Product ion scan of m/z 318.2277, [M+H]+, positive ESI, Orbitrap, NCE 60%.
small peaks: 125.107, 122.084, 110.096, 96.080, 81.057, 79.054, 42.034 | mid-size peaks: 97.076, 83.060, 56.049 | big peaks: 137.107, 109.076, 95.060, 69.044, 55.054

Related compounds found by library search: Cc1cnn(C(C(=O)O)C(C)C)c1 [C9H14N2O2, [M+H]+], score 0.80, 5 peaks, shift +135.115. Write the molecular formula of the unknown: C17H27N5O. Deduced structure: CC(C)c1cnn(C)c1CNC1CC(Cn2ccnc2)CC1O.
